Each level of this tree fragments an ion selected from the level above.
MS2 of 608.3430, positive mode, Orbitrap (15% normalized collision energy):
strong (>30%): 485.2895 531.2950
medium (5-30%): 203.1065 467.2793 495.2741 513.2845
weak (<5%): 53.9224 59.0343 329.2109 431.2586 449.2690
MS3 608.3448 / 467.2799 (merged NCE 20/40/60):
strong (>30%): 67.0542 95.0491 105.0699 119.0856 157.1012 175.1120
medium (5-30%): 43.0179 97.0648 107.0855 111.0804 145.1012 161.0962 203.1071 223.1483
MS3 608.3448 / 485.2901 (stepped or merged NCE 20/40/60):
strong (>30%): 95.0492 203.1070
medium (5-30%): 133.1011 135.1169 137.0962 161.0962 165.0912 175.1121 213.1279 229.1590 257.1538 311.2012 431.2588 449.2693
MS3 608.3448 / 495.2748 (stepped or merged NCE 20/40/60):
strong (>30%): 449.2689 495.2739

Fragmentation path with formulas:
C32H50NO10+, minus C3H11NO5 gives C29H39O5+
C32H50NO10+, minus C3H9NO4 gives C29H41O6+
C32H50NO10+, minus C2H11NO4 gives C30H39O6+
Fragmented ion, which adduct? [M+NH4]+. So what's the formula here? C32H46O10. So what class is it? Triterpenoids. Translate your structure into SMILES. OC1CC2(C)C3CC=C(C(C)(C)C(=O)O)C(CC(=O)O)C3(C)C(=O)CC2(C)C1C(C)(O)C(=O)C=CC(C)(C)OC(C)=O.
